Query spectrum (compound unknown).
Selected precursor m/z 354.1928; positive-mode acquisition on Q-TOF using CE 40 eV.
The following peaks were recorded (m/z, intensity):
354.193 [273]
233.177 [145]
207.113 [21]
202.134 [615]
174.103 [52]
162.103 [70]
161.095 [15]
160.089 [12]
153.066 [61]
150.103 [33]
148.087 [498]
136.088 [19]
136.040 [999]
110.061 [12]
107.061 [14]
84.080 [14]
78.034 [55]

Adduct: [M+H]+. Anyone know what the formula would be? C19H23N5O2. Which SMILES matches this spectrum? COc1ccncc1C(=O)NCC1CCCN1c1ncnc2c1CCC2.
